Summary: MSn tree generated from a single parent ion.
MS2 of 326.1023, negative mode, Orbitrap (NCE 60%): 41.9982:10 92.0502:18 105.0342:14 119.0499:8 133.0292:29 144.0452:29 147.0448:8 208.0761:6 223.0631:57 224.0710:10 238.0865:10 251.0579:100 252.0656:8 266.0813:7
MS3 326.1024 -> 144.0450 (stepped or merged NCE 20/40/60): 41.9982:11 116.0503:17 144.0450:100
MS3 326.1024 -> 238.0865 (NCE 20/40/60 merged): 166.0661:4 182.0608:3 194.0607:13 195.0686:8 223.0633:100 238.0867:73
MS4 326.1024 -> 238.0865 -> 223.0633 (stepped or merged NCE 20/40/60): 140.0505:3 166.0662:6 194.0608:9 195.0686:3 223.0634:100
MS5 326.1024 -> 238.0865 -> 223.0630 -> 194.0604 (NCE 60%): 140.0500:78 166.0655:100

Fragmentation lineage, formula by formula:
C18H16NO5- -(C9H10O4)-> C9H6NO-
C18H16NO5- -(C3H4O3)-> C15H12NO2- -(CH3)-> C14H9NO2- -(CHO)-> C13H8NO-
Question: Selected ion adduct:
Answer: [M-H]-
Question: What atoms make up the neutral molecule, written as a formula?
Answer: C18H17NO5
Question: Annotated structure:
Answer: COc1ccc(C=CC(=O)Nc2ccccc2C(=O)O)cc1OC
Question: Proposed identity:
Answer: tranilast
